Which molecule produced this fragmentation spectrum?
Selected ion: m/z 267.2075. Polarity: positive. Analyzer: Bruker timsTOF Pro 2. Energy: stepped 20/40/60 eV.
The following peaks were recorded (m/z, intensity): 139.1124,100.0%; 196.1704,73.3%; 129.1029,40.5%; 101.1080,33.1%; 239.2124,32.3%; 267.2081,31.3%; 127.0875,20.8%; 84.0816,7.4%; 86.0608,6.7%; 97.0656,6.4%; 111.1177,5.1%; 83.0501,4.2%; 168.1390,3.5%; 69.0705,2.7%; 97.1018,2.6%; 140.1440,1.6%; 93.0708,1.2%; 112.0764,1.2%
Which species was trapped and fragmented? [M+H-H2O]+. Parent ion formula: C15H27N2O2+. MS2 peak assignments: 239.2124 C14H27N2O+; 196.1704 C12H22NO+; 139.1124 C9H15O+; 129.1029 C6H13N2O+; 101.1080 C5H13N2+. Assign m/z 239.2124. C14H27N2O+. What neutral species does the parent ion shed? CO (carbon monoxide) to 239.2124. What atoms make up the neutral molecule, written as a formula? C15H28N2O3. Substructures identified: amide, lactam, alcohol. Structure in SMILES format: CCCC(O)(CCC)CC(=O)N1CCCNC(=O)C1C.
